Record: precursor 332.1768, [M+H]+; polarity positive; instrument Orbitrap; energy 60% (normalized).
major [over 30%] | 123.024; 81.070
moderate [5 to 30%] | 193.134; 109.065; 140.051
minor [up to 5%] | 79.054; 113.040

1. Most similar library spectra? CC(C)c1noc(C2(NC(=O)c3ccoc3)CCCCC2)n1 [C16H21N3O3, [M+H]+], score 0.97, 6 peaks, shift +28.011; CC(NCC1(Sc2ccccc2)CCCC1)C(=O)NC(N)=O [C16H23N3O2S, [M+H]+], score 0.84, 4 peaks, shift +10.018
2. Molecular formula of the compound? C18H22FN3O2
3. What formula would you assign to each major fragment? 193.134 C11H17N2O+; 140.051 C7H7FNO+; 123.024 C7H4FO+; 109.065 C7H9O+; 81.070 C6H9+
4. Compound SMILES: CC(C)c1noc(C2(NC(=O)c3ccccc3F)CCCCC2)n1
5. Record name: 2-FLUORO-N-{1-[3-(PROPAN-2-YL)-1,2,4-OXADIAZOL-5-YL]CYCLOHEXYL}BENZAMIDE
